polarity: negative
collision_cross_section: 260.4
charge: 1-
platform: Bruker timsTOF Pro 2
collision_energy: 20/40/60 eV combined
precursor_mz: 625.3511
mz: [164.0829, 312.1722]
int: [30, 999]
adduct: [2M-H]-
formula: C18H23N3O2
smiles: c12cn[nH]c1CCCC2C(=O)NCCc1cc(C)c(O)c(C)c1
